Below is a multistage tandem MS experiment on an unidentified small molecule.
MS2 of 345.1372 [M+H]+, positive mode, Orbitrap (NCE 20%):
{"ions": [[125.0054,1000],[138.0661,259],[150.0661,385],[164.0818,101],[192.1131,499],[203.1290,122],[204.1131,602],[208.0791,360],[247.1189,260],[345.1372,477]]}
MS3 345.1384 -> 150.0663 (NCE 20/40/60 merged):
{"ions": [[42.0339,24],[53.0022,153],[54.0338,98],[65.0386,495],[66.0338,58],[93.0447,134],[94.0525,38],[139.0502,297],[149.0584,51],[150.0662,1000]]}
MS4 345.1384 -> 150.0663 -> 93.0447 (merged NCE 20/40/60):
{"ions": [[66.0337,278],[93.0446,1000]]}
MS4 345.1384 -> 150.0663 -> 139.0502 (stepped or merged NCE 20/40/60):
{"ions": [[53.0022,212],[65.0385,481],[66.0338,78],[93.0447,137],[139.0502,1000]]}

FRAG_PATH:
C17H21N4O2S+ -(C10H13NOS)-> C7H8N3O+ -(C2H3NO)-> C5H5N2+
Question: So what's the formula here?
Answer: C17H20N4O2S
Question: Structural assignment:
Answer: Cc1ccc(C(=O)NC(C)C2CN(C(=O)c3ccc(C)s3)C2)nn1
